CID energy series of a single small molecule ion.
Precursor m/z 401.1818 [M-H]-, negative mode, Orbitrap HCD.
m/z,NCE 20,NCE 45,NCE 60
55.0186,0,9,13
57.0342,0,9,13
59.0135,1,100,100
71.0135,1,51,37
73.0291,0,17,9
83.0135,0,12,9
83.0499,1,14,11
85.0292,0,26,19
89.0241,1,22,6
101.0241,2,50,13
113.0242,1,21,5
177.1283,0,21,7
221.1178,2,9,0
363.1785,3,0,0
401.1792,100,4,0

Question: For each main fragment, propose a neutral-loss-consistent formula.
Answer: 177.1283 C12H17O-, 113.0242 C5H5O3-, 101.0241 C4H5O3-, 89.0241 C3H5O3-, 85.0292 C4H5O2-, 83.0499 C5H7O-, 83.0135 C4H3O2-, 73.0291 C3H5O2-
Question: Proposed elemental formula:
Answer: C19H30O9
Question: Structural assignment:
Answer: CC(CCC1C(C(=O)O)=CC(=O)CC1(C)C)OC1OC(CO)C(O)C(O)C1O
